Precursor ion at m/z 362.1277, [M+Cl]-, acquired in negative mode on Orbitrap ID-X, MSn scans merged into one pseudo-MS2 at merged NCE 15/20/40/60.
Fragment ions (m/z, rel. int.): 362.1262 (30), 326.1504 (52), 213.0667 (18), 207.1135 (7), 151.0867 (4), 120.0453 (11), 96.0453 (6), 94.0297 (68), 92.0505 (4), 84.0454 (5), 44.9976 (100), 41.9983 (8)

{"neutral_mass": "327.1583", "formula": "C18H21N3O3", "fragments": "326.1504 C18H20N3O3-; 213.0667 C12H9N2O2-; 120.0453 C7H6NO-; 94.0297 C5H4NO-; 41.9983 CNO-", "smiles": "O=C(Nc1ccccc1)c1ccc(=O)n(CCN2CCOCC2)c1", "name": "1-[2-(MORPHOLIN-4-YL)ETHYL]-6-OXO-N-PHENYL-1,6-DIHYDROPYRIDINE-3-CARBOXAMIDE"}
